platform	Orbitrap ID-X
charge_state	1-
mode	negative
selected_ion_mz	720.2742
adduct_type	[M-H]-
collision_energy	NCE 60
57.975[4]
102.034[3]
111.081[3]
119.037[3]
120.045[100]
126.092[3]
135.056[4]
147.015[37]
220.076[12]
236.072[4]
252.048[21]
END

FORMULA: C41H43N3O7S
CLASS: Oxazoles
NAME: Tubacin
SMILES: O=C(CCCCCCC(=O)Nc1ccc(C2OC(CSc3nc(-c4ccccc4)c(-c4ccccc4)o3)CC(c3ccc(CO)cc3)O2)cc1)NO
